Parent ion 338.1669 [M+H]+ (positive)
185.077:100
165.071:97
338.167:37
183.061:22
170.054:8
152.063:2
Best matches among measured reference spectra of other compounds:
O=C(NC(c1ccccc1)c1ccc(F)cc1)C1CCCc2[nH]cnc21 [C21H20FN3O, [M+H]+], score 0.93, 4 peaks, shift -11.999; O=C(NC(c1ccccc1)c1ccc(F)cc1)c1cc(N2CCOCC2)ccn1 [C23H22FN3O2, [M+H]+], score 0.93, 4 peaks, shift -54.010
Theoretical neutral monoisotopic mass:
337.1590
Which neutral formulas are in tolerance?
C20H20FN3O (+1.7 ppm), C9H23ClF3N7O (-2.5 ppm), C19H25ClFNO (-3.7 ppm), C14H22F3N3O3 (-5.1 ppm), C9H22F3N5O5 (+6.9 ppm); 37 CHNOPSFCl formulas within 10 ppm
Molecular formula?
C20H20FN3O
Annotation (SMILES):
Cn1cc(CCC(=O)NC(c2ccccc2)c2cccc(F)c2)cn1
Which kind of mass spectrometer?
Bruker timsTOF Pro 2
Energy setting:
20/40/60 eV combined
CCS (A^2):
180.3
